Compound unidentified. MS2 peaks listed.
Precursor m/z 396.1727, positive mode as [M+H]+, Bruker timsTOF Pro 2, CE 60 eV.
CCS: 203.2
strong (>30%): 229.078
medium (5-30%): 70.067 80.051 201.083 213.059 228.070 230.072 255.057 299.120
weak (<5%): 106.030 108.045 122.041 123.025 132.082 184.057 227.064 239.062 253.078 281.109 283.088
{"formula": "C22H22FN3O3", "smiles": "c1(-c2ccc(F)cc2)nc2ccc(NC(=O)C3CCCN3C(=O)C(C)C)cc2o1"}
